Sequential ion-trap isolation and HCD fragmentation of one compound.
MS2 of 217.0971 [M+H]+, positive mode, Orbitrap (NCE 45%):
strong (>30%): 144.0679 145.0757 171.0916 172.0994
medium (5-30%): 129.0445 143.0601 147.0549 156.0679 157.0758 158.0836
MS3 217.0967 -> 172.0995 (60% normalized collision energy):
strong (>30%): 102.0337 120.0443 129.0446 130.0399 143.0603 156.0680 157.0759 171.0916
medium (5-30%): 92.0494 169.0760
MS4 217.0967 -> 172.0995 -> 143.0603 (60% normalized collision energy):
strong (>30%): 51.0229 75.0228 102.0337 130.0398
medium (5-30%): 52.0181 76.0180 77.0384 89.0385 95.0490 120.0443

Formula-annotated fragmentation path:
C12H13N2O2+ -(CHO2)-> C11H12N2+ -(C2H5)-> C9H7N2+
formula: C12H12N2O2
smiles: CC(Cc1cnc2ccccc2n1)C(=O)O
